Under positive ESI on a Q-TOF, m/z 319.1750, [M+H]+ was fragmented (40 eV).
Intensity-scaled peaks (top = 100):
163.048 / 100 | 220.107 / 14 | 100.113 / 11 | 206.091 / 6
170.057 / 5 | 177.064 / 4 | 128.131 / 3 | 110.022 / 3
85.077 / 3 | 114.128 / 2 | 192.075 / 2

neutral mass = 318.1667
precursor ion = C14H22F3N4O+
formula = C14H21F3N4O
rdbe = 5
smiles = CC(C)CN1CCN(Cc2ccn(CC(F)(F)F)n2)CC1=O
